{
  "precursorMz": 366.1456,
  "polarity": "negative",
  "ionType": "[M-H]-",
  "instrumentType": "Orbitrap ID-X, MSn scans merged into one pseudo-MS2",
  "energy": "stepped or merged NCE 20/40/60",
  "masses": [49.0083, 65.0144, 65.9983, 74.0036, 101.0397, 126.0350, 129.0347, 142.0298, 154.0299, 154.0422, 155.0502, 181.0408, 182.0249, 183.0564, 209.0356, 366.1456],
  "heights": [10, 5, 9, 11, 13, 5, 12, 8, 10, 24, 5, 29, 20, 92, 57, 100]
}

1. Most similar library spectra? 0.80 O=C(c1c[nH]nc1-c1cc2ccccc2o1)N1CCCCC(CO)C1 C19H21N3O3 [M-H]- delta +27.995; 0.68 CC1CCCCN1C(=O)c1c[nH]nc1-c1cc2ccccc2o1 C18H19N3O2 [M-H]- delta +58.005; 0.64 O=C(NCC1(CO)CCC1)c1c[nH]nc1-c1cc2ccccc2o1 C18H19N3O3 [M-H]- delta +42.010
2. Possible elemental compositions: C20H21N3O4 (-0.9 ppm), C13H26F4NO4P (-1.9 ppm), C21H17N7 (-4.5 ppm); 37 CHNOPSFCl formulas within 5 ppm
3. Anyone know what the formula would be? C20H21N3O4
4. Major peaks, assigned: 209.0356 C12H5N2O2-; 183.0564 C11H7N2O-; 181.0408 C11H5N2O-; 101.0397 C8H5-; 65.9983 C3NO-; 65.0144 C3HN2-; 49.0083 C4H-
5. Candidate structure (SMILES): O=C(c1cn[nH]c1-c1cc2ccccc2o1)N1CCOC2(CCCOC2)C1
